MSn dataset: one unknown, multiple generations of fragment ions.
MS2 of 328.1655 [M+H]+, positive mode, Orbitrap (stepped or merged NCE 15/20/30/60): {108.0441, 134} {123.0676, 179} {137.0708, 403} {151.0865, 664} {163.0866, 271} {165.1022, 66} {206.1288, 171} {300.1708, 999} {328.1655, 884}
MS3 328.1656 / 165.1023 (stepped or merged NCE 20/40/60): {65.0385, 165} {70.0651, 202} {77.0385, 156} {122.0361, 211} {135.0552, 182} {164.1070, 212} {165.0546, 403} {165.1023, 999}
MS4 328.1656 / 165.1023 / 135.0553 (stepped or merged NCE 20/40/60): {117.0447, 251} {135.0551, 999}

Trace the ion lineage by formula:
C18H22N3O3+, minus C9H9NO2 gives C9H13N2O+, minus C2H6 gives C7H7N2O+
Question: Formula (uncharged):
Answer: C18H21N3O3
Question: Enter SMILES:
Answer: COc1cc(N2CCN(CCOc3ccccc3)CC2=O)ccn1
